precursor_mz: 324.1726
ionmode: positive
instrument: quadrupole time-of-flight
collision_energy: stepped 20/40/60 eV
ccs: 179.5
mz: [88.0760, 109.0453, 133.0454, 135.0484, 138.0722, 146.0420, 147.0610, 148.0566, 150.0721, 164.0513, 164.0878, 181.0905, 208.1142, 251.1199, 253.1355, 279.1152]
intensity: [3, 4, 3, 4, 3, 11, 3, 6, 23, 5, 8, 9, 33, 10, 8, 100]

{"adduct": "[M+H]+", "formula": "C16H22FN3O3", "smiles": "CCNC(=O)NC(=O)C(C)N1CCOC(c2cccc(F)c2)C1"}
